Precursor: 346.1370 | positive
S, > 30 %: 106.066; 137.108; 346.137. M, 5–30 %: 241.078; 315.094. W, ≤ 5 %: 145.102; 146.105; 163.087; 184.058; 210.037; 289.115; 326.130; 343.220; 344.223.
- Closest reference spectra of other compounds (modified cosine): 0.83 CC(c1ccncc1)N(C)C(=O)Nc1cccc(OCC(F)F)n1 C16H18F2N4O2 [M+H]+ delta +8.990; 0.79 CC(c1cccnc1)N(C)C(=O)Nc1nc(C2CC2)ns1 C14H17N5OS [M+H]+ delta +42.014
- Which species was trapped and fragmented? [M+H]+
- Formulas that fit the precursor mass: C13H23N5O2S2 (+1.2 ppm), C11H24ClN3O7 (-1.6 ppm), C18H17F2N3O2 (+2.4 ppm), C12H20ClN7O3 (-5.5 ppm), C13H15F4N7 (-8.1 ppm); 65 CHNOPSFCl formulas within 10 ppm
- Which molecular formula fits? C18H17F2N3O2
- Assign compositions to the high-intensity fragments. 315.094 C17H13F2N2O2+; 137.108 C8H13N2+; 106.066 C7H8N+
- Neutral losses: CH5N (methylamine) to 315.094
- Annotated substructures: amide; benzene ring; pyridine; indole
- What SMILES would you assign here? CC(c1ccccn1)N(C)C(=O)c1cc2c(OC(F)F)cccc2[nH]1
- What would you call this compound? 4-(difluoromethoxy)-N-methyl-N-[1-(pyridin-2-yl)ethyl]-1H-indole-2-carboxamide
- MS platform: Bruker timsTOF Pro 2
- CE: 20 eV
- CCS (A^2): 184.8
